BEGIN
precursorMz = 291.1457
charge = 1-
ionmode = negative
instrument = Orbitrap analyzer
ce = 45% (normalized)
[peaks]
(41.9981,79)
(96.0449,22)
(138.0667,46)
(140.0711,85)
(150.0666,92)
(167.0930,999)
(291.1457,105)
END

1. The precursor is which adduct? [M-H]-
2. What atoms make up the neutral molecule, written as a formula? C14H20N4O3
3. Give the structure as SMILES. O=C(C1CC2CCC1O2)N1CCC(c2n[nH]c(=O)[nH]2)CC1
